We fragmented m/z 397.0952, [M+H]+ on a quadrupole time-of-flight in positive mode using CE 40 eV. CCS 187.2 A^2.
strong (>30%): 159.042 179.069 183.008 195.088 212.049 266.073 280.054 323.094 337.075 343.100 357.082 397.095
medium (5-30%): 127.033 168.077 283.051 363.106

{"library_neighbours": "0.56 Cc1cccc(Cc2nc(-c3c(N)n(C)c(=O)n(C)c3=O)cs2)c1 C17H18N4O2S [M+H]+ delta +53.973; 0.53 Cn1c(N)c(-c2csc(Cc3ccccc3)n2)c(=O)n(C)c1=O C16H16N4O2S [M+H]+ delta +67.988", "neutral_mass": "396.0868", "formula": "C17H15F3N4O2S", "groups": "benzene ring, thiazole, pyrimidine, trifluoromethyl", "smiles": "Cn1c(N)c(-c2csc(Cc3cccc(C(F)(F)F)c3)n2)c(=O)n(C)c1=O"}
